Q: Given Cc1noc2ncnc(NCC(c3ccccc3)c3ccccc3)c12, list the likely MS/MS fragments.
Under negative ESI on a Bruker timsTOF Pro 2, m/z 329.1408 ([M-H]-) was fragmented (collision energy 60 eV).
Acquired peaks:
m/z	Rel. Int.	ion
193.057	0.02
167.088	0.45	C13H11-
165.071	1.00	C13H9-
161.048	0.89	C7H5N4O-
155.120	0.04
Ion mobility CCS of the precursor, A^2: 201.6
